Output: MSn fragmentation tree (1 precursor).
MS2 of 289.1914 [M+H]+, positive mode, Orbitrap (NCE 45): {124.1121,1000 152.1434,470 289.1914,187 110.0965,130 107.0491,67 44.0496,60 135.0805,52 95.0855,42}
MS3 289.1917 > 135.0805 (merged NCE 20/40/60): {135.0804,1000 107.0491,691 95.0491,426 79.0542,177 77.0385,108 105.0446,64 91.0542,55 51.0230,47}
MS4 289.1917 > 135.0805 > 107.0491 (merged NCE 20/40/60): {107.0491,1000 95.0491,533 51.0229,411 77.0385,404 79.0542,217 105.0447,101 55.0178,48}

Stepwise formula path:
C17H25N2O2+ -(C8H14N2O)-> C9H11O+ -(C2H4)-> C7H7O+
FORMULA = C17H24N2O2
SMILES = NC(=O)c1ccc(OCCCN2CC3CCCC3C2)cc1
